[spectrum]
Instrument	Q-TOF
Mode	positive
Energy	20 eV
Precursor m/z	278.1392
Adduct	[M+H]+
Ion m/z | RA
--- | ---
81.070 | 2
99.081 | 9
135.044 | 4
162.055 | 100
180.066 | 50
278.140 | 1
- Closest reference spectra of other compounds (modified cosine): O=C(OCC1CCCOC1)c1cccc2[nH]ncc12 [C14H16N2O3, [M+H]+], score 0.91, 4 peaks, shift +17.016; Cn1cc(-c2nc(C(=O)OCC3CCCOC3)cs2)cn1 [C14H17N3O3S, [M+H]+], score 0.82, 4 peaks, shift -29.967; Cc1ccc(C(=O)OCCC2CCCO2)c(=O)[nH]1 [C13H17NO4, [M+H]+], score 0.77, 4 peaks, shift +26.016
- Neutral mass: 277.1314
- Formula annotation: C15H19NO4
- Calculated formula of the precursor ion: C15H20NO4+
- What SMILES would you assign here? CC1(NC(=O)Cc2cccc(C(=O)O)c2)CCOCC1
